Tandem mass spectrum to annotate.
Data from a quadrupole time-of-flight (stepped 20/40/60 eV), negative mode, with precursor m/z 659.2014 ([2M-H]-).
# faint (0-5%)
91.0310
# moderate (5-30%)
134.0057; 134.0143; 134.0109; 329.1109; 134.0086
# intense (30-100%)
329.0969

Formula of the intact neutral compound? C17H18N2O3S
Canonical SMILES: c1(C(=O)N2C(C(=O)O)CC3CCCCC32)ccc2ncsc2c1
